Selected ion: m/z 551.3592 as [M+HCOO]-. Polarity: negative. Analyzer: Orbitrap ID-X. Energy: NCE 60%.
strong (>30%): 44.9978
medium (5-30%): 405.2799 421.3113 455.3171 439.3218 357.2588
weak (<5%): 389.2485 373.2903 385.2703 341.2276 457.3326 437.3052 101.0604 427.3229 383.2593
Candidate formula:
C30H50O6
What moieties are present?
alcohol
Translate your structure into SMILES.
C1(O)C(O)C2(CO)C(O)CC3(C)C(=CCC4C5(C)CCC(O)C(C)(CO)C5CCC43C)C2CC1(C)C
From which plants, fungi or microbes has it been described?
Gymnema sylvestre, Camellia sasanqua and others
